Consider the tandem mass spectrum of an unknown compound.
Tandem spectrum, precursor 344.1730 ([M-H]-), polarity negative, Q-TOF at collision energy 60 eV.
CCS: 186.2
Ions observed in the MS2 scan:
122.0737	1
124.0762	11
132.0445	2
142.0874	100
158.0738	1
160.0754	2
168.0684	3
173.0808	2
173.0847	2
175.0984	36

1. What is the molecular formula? C17H23N5O3
2. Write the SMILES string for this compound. CC(C)c1nnc2ccc(NC(=O)NC3CCC(C(=O)O)CC3)cn12
